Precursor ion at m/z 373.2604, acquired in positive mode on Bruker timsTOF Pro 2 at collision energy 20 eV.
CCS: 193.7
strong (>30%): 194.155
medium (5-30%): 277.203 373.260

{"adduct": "[M+H]+", "candidate_formulas": "C14H32N10S (-0.2 ppm), C21H32N4O2 (+1.6 ppm), C18H33F5N2 (-8.8 ppm); 25 CHNOPSFCl formulas within 10 ppm", "formula": "C21H32N4O2", "precursor_ion": "C21H33N4O2+", "smiles": "O=C(CC1CCC1)Nc1cnn(CC2CCCCN2C(=O)CC2CCC2)c1"}
